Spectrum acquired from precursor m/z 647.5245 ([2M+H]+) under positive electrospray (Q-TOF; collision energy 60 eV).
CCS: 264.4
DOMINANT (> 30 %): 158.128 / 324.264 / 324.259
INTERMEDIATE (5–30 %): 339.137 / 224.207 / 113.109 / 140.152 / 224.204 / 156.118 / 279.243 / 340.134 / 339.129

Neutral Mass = 323.2573
Formula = C18H33N3O2
Fragments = 324.264 C18H34N3O2+; 158.128 C7H16N3O+; 113.109 C6H13N2+
Groups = amide, tertiary amine
Smiles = CC(C)(C)C1CCC(C(=O)N2CCCN(CC(N)=O)CC2)CC1
